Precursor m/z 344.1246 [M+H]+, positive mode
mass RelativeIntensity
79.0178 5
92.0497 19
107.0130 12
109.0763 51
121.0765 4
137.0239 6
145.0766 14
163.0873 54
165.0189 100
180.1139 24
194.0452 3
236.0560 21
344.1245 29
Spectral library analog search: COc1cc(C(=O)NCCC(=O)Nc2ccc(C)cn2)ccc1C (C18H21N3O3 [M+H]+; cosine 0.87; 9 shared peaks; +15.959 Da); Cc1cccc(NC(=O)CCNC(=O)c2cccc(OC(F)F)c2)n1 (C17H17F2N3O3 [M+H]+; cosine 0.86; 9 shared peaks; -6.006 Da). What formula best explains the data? C17H17N3O5. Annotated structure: Cc1cccc(NC(=O)CCNC(=O)c2cc3c(cc2O)OCO3)n1. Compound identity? 3-[(6-hydroxy-1,3-dioxaindan-5-yl)formamido]-N-(6-methylpyridin-2-yl)propanamide. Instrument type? Bruker timsTOF Pro 2. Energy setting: stepped 20/40/60 eV. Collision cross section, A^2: 181.4.
